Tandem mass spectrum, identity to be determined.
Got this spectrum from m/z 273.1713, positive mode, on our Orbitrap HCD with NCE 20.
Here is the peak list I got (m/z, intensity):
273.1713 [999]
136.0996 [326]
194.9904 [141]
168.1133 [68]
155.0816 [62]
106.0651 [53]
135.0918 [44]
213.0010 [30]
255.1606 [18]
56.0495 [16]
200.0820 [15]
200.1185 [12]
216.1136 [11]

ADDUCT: [M+H]+
NEUTRAL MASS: 272.1637
FRAGMENTS: 168.1133 C8H14N3O+; 136.0996 C8H12N2+; 135.0918 C8H11N2+; 106.0651 C7H8N+
FORMULA: C15H20N4O
SMILES: CC(c1ccncc1)N(C)C(=O)c1ccn(C(C)C)n1
